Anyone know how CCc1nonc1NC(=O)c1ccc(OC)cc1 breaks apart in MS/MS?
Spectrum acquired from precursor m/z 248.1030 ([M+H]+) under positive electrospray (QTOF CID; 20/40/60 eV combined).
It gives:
77.0390 (17), 92.0260 (14), 107.0495 (9), 135.0449 (100)
